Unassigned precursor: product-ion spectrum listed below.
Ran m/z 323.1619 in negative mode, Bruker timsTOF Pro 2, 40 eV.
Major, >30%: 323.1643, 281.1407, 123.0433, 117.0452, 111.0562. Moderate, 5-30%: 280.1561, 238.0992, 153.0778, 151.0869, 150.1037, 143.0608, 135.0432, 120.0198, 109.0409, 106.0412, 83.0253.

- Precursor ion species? [M-H]-
- what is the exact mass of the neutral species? 324.1699
- Write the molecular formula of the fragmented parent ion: C17H19N6O-
- Product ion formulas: 281.1407 C16H17N4O-; 280.1561 C16H18N5-; 153.0778 C6H9N4O-; 150.1037 C8H12N3-; 120.0198 C5H2N3O-; 117.0452 C7H5N2-; 111.0562 C5H7N2O-; 106.0412 C5H4N3-
- Assign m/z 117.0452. C7H5N2-
- Seeing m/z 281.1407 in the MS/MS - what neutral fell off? CH2N2
- What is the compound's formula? C17H20N6O
- Unsaturation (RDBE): 11
- Which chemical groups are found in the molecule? tertiary amine, aniline nitrogen, nitrile, benzene ring, pyrrolidine, pyrimidine
- Compound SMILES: CN(Cc1cc(=O)[nH]c(N)n1)C1CCN(c2ccc(C#N)cc2)C1
